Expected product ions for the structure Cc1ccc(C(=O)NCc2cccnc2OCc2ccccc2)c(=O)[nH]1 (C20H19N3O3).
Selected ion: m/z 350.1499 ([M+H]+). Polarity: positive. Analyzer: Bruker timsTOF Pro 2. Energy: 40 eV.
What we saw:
(91.054,1000)[C7H7+] (108.045,65)[C6H6NO+]
(123.056,22)[C6H7N2O+] (136.040,208)[C7H6NO2+]
(198.092,92)[C13H12NO+]
